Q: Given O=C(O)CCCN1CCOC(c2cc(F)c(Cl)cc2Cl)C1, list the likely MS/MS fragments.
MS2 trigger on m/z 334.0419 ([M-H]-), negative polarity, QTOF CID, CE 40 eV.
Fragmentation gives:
84.046 4 C4H6NO-
110.059 4 C6H8NO-
128.071 19 C6H10NO2-
162.952 100 C6H2Cl2F-
170.081 5 C8H12NO3-
204.963 27 C8H4Cl2FO-
212.028 5 C10H8ClFNO-
Ion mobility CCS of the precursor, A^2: 177.9
